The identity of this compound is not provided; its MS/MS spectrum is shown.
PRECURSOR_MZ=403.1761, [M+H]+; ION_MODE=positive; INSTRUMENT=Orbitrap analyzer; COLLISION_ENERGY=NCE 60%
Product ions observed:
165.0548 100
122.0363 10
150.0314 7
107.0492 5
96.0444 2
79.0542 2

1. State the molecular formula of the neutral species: C22H26O7
2. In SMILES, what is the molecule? CCCC1=CC2=C(CO1)C(=O)C(C)(OC(=O)c1c(C)cc(OC)cc1O)C(O)C2
